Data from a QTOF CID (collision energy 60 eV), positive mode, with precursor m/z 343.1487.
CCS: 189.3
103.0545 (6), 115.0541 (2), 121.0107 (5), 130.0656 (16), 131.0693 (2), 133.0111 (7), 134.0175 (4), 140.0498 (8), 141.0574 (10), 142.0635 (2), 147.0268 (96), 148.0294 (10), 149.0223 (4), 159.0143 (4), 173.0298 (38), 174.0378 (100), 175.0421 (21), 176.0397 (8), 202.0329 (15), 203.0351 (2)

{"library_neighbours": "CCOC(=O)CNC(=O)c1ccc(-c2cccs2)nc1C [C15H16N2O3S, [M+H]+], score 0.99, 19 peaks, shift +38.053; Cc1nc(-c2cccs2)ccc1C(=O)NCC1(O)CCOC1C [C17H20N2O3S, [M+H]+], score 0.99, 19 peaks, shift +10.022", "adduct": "[M+H]+", "formula": "C19H22N2O2S", "precursor_ion": "C19H23N2O2S+", "smiles": "Cc1nc(-c2cccs2)ccc1C(=O)NCC(O)(C1CC1)C1CC1"}
